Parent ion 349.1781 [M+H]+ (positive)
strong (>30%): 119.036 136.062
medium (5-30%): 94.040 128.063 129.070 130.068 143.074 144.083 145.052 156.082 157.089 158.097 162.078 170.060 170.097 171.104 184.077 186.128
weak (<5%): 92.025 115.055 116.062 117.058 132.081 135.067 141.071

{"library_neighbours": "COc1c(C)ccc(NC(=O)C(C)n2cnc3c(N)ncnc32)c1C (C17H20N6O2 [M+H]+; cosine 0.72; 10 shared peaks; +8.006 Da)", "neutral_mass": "348.1699", "candidate_formulas": "C19H20N6O (+2.8 ppm), C11H24F4N6S (-3.2 ppm), C18H24N2O5 (+6.6 ppm), C12H27ClF2N4O3 (-9.1 ppm); 52 CHNOPSFCl formulas within 10 ppm", "formula": "C19H20N6O", "precursor_ion": "C19H21N6O+", "smiles": "c1c(NC(=O)C(C)n2cnc3c(N)ncnc32)ccc2c1C=CCCC2", "instrument": "Bruker timsTOF Pro 2", "collision_energy": "60 eV", "ccs": "195.5"}
